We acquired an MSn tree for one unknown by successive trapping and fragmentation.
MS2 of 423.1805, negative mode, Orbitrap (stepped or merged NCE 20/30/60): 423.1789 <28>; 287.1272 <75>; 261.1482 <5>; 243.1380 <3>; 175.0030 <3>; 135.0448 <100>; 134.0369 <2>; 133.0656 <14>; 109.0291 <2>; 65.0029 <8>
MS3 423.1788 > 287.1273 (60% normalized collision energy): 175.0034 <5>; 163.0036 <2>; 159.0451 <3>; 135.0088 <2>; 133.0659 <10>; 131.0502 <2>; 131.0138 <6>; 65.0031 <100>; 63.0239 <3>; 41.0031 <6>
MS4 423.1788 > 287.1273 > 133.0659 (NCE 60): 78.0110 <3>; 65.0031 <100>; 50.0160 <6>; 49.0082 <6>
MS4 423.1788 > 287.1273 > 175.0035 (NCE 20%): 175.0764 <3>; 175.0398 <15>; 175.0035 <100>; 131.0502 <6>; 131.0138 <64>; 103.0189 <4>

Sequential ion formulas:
C25H27O6- -(C8H8O2)-> C17H19O4-
adduct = [M-H]-
formula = C25H28O6
class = Flavonoids / Flavans
np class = Shikimates and Phenylpropanoids; Flavonoids
smiles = CC(C)=CCc1c(O)c(CC=C(C)C)c2c(c1O)C(=O)CC(c1cc(O)cc(O)c1)O2
name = Monotesone B
